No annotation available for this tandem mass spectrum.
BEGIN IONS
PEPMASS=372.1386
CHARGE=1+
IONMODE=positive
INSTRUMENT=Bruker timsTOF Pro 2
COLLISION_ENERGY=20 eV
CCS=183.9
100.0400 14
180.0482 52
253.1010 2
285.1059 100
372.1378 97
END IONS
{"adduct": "[M+H]+", "formula": "C19H21N3O3S", "name": "2-(cyclopropylmethyl)-4-methyl-N-{4-[(2-oxo-1,3-oxazolidin-3-yl)methyl]phenyl}-1,3-thiazole-5-carboxamide", "smiles": "Cc1nc(CC2CC2)sc1C(=O)Nc1ccc(CN2CCOC2=O)cc1"}
